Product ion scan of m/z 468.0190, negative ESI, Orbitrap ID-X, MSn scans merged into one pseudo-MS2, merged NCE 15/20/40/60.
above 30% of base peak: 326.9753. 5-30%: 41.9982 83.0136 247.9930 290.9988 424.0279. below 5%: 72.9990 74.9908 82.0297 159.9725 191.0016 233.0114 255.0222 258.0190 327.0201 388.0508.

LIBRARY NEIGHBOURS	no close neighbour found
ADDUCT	[M-H]-
FORMULA	C19H17Cl2N3O5S
NEUTRAL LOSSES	CO2 (carbon dioxide) to 424.0279
CLASS	Carboxylic acids and derivatives / Amino acids, peptides, and analogues
GROUPS	carboxylic acid; amide; lactam; thioether; benzene ring; aryl chloride
SMILES	Cc1onc(-c2c(Cl)cccc2Cl)c1C(=O)NC1C(=O)N2C1SC(C)(C)C2C(=O)O
NAME	dicloxacillin
